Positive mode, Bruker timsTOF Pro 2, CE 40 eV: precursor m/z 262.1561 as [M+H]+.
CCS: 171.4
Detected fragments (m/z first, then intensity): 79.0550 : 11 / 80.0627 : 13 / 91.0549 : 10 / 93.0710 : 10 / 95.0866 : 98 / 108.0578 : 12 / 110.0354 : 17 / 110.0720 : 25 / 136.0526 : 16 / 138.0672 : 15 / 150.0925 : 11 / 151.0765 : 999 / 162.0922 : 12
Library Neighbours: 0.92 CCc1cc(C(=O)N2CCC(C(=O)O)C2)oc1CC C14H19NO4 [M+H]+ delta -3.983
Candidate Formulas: C11H20FN3O3 (-0.2 ppm), C7H19N9S (+1.6 ppm), C14H19N3O2 (+4.2 ppm), C9H19F4N3O (+9.2 ppm), C9H17F2N7 (-9.7 ppm); 9 CHNOPSFCl formulas within 10 ppm
Formula: C14H19N3O2
Smiles: CCc1cc(C(=O)Nc2cnn(CC)c2)oc1CC
